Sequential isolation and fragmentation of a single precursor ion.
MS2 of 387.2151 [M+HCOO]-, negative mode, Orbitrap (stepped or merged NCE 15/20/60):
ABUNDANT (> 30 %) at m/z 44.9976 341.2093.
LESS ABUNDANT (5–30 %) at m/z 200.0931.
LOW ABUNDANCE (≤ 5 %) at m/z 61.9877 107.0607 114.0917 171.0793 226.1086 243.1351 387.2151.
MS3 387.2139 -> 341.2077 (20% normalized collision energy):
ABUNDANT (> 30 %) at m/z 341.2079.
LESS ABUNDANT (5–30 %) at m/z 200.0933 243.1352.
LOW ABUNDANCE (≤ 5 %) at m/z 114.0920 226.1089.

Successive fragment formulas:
C19H27N6O3- -(CH2O2)-> C18H25N6O-
{"formula": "C18H26N6O", "smiles": "CCC(CC)C(=O)NCCNc1ccc(Nc2cccc(C)n2)nn1"}
